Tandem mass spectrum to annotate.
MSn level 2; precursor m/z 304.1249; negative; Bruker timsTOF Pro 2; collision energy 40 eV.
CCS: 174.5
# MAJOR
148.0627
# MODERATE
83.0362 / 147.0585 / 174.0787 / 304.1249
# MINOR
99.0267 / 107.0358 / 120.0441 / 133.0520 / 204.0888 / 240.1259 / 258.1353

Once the [M-H]- adduct is accounted for, M = 304.1249 + 1.0073 = 305.1322 Da.
Accurate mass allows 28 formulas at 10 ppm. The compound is C14H19N5OS (+3.8 ppm, 8 rings plus double bonds).
Explained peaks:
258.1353 C13H16N5O-, loss of CH2S
174.0787 C8H8N5-, loss of C6H10OS
148.0627 C6H6N5-, loss of C8H12OS
Matched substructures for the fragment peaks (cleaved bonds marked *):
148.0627 *Nc1cc(C)nc2ncnn12
Compound: Cc1cc(NC2CCOC3(CCSC3)C2)n2ncnc2n1; Formula: C14H19N5OS
